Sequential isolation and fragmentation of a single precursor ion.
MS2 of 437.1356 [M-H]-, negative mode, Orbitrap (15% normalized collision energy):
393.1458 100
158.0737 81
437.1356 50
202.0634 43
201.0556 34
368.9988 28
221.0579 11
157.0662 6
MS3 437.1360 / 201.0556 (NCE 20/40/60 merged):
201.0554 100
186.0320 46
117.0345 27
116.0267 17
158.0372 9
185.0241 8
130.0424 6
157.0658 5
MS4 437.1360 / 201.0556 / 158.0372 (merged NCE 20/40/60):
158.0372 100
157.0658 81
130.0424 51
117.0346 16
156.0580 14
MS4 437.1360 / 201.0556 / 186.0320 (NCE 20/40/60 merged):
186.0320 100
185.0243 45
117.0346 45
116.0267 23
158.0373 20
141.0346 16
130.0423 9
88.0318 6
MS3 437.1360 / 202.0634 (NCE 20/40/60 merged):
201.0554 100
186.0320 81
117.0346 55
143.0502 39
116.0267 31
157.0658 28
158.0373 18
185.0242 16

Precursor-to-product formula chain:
C26H20F3O3-, minus C14H11F3 gives C12H9O3-, minus C2H3O gives C10H6O2-
C26H20F3O3-, minus C14H11F3 gives C12H9O3-, minus CH3 gives C11H6O3-
C26H20F3O3-, minus C14H10F3 gives C12H10O3-
formula: C26H21F3O3
class: Benzene and substituted derivatives / Biphenyls and derivatives
smiles: CC#CC(CC(=O)O)c1ccc(OCc2cccc(-c3ccc(C(F)(F)F)cc3)c2)cc1
